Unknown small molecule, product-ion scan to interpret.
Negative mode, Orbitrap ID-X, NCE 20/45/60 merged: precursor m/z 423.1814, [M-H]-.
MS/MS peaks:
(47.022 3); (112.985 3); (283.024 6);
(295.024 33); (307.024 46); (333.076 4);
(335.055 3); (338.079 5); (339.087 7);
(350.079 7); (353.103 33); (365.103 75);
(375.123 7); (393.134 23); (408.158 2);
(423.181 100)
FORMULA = C25H28O6
RDBE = 12
NP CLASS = Shikimates and Phenylpropanoids / Xanthones / Plant xanthones
SMILES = COc1cc2oc3cc(O)c(CC=C(C)C)c(O)c3c(=O)c2c(CC=C(C)C)c1OC
NAME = Cowaxanthone B
